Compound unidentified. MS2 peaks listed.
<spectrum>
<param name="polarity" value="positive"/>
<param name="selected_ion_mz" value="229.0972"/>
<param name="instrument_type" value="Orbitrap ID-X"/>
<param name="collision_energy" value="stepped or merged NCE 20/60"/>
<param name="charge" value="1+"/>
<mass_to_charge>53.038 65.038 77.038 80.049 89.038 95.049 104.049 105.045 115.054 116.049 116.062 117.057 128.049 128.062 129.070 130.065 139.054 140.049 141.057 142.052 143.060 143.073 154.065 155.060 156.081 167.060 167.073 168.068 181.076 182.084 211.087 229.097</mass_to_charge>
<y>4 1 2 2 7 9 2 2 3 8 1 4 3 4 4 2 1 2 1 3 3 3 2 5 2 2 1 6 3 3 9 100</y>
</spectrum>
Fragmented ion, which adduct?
[M+H]+
Neutral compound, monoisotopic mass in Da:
228.0899
Interpreted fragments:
211.087 C13H11N2O+; 168.068 C11H8N2+; 155.060 C10H7N2+
Best-fit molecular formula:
C13H12N2O2
How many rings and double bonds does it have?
9
Functional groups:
carboxylic acid; benzene ring; pyrazole
Putative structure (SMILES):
O=C(O)c1cc(C2CC2)nn1-c1ccccc1
